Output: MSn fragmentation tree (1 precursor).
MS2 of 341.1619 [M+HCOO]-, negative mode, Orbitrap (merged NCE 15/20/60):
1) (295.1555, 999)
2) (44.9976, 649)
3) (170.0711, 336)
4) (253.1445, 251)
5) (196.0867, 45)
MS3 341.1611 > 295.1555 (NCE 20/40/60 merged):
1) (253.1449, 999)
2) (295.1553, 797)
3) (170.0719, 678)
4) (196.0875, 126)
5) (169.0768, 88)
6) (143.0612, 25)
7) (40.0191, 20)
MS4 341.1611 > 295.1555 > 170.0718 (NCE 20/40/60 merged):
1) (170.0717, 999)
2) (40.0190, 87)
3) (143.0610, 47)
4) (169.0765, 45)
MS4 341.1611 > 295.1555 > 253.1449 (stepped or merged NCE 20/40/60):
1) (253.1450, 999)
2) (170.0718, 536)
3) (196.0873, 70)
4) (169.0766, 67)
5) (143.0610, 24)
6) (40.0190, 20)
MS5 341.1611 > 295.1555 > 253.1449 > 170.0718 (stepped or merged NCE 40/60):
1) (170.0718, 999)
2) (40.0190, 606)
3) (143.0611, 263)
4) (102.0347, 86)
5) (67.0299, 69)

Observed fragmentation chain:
C18H21N4O3- -(CH2O2)-> C17H19N4O- -(C7H11NO)-> C10H8N3-
C18H21N4O3- -(CH2O2)-> C17H19N4O- -(C2H2O)-> C15H17N4- -(C5H9N)-> C10H8N3-
{"formula": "C17H20N4O", "smiles": "CC(=O)N1CCC(Nc2cc(-c3ccccc3)ncn2)CC1", "name": "1-{4-[(6-phenylpyrimidin-4-yl)amino]piperidin-1-yl}ethan-1-one"}
